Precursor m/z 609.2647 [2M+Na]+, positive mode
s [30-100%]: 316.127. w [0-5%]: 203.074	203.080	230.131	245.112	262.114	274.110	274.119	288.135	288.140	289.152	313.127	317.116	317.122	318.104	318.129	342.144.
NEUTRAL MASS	293.1376
FORMULA	C14H19N3O4
FRAGMENTS	316.127 C14H19N3NaO4+
SMILES	C1CC(NC(=O)c2ccn(C3CCCC3)n2)C(C(=O)O)O1
INSTRUMENT	Bruker timsTOF Pro 2
COLLISION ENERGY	60 eV
CCS	255.8
